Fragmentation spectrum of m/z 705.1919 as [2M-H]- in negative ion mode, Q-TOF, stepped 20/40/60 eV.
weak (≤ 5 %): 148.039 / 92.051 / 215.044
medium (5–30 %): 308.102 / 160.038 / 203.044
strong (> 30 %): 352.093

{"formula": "C16H14F3N3O3", "smiles": "Cc1nc(C(F)(F)F)ccc1C(=O)NC(Cc1ccncc1)C(=O)O", "name": "2-{[2-methyl-6-(trifluoromethyl)pyridin-3-yl]formamido}-3-(pyridin-4-yl)propanoic acid"}
